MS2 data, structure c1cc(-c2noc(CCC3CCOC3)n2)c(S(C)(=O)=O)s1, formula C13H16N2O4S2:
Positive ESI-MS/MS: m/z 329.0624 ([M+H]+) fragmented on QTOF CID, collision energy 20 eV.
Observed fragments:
81.0701 <15> [C6H9+]
126.0919 <26>
191.0278 <14> [C9H7N2OS+]
205.0439 <44> [C10H9N2OS+]
206.0508 <42> [C10H10N2OS+]
214.9942 <16> [C7H7N2O2S2+]
250.0777 <51> [C12H14N2O2S+]
329.0629 <100> [C13H17N2O4S2+]
